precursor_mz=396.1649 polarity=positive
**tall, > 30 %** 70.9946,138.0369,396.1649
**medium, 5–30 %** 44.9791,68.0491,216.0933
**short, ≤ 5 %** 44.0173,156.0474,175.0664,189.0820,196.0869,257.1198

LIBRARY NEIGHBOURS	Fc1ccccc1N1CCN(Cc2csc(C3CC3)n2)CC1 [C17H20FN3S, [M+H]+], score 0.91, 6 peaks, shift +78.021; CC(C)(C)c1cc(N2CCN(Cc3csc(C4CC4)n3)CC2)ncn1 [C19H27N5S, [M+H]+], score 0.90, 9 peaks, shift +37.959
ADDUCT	[M+H]+
CANDIDATE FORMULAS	C20H24ClF2N3O (+0.1 ppm), C13H26FN7O2S2 (+0.7 ppm), C21H22FN5S (-0.9 ppm), C11H27ClFN5O7 (-1.7 ppm), C16H25F3N3O3P (-2.4 ppm); 51 CHNOPSFCl formulas within 5 ppm
FORMULA	C21H22FN5S
SMILES	Fc1c(-c2ccccc2)ncnc1N1CCN(Cc2csc(C3CC3)n2)CC1
INSTRUMENT	Orbitrap ID-X
COLLISION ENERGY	stepped or merged NCE 20/30/45/60
